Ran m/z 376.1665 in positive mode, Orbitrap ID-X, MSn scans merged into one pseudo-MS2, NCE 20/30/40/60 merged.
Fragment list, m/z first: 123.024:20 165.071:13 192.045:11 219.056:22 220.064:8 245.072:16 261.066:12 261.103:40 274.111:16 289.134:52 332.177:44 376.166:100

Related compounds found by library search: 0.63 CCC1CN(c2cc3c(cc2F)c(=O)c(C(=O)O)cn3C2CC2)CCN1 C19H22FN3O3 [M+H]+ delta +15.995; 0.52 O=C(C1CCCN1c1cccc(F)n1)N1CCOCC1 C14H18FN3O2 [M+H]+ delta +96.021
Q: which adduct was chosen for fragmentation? [M+H]+
Neutral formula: C19H22FN3O4
Give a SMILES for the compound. c1(N2CCNC(C)C2)c(F)cc2c(=O)c(C(=O)O)cn(C3CC3)c2c1OC
What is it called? Gatifloxacin
